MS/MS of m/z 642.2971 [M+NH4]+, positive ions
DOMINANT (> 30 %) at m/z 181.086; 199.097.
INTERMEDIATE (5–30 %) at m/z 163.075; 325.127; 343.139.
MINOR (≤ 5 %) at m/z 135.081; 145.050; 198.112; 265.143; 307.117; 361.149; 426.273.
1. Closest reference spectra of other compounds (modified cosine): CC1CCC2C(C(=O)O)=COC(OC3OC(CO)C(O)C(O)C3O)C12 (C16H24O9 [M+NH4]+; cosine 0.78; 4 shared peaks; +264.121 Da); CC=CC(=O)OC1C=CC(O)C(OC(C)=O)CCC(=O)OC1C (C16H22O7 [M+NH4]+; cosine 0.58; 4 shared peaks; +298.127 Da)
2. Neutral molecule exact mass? 624.2629
3. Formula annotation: C27H44O16
4. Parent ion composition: C27H48NO16+
5. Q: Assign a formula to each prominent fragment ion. 343.139 C16H23O8+; 325.127 C16H21O7+; 199.097 C10H15O4+; 181.086 C10H13O3+; 163.075 C10H11O2+
6. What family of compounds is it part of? Lipids and lipid-like molecules > Prenol lipids > Terpene glycosides
7. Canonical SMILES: CC(C)CC(=O)OC1OC=C(COC2OC(COC3OC(CO)C(O)C(O)C3O)C(O)C(O)C2O)C2CC(O)C(CO)C12
8. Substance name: Kanokoside D
9. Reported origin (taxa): Valeriana officinalis, Valeriana fauriei
10. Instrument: Orbitrap ID-X
11. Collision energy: NCE 20%
